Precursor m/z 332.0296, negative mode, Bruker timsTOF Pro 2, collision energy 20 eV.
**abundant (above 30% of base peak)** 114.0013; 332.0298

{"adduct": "[M-H]-", "formula": "C13H11N5O2S2", "smiles": "Nc1nnc(SCc2csc(-c3ccc4c(c3)OCO4)n2)[nH]1", "name": "5-({[2-(1,3-dioxaindan-5-yl)-1,3-thiazol-4-yl]methyl}sulfanyl)-4H-1,2,4-triazol-3-amine"}
